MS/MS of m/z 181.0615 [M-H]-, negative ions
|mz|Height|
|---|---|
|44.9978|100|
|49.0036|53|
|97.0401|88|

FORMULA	C8H10N2O3
INSTRUMENT	Orbitrap ID-X
COLLISION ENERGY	NCE 60%
